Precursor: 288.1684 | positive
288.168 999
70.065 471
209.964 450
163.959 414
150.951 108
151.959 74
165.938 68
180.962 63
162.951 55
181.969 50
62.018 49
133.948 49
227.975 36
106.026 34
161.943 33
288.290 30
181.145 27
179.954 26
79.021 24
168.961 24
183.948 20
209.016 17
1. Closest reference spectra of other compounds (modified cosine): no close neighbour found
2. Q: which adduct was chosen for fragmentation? [M+Na]+
3. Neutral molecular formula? C14H23N3O2
4. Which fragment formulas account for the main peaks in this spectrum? 106.026 C4H5NNaO+, 70.065 C4H8N+
5. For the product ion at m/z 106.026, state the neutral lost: C10H18N2O
6. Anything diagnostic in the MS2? 70.065 = pyrrolinium (proline/pyrrolidine immonium)
7. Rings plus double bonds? 5
8. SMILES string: CC(C)CCNC(=O)N1CCCC1c1cc(C)on1
9. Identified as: 2-(5-METHYL-1,2-OXAZOL-3-YL)-N-(3-METHYLBUTYL)PYRROLIDINE-1-CARBOXAMIDE
10. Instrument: Orbitrap ID-X
11. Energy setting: NCE 20
